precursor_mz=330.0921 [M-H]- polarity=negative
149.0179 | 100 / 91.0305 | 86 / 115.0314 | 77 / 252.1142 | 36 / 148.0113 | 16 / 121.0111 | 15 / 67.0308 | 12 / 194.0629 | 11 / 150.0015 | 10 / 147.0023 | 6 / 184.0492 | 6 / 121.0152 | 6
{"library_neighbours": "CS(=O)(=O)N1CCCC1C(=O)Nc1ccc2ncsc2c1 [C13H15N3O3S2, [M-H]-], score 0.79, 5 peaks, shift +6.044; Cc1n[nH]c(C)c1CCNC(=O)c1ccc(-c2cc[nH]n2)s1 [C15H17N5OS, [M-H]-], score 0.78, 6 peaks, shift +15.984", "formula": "C16H17N3O3S", "fragments": "150.0015 C7H4NOS-; 149.0179 C7H5N2S-; 148.0113 C7H4N2S-; 147.0023 C7H3N2S-; 67.0308 C3H3N2-", "smiles": "O=C(O)C1C2CCCC2CN1C(=O)c1ccc(-c2cc[nH]n2)s1", "instrument": "Bruker timsTOF Pro 2", "collision_energy": "60 eV", "ccs": "181.1"}
